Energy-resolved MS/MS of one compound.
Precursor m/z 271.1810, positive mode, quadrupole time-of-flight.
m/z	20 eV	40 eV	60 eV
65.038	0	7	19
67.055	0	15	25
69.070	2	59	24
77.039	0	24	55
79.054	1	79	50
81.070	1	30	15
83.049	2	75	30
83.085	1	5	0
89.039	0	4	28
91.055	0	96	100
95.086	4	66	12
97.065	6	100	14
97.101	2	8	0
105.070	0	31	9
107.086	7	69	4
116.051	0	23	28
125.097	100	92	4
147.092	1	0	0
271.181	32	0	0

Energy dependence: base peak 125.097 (C8H13O+) at low CE -> 91.055 (C7H7+) at high CE.
- Adduct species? [M+H]+
- For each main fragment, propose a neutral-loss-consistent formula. 125.097 C8H13O+; 116.051 C8H6N+; 107.086 C8H11+; 105.070 C8H9+; 97.065 C6H9O+; 95.086 C7H11+; 91.055 C7H7+; 89.039 C7H5+
- What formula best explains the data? C17H22N2O
- Canonical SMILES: c1cc(CN(C)C2C3CCOC3C2(C)C)ccc1C#N
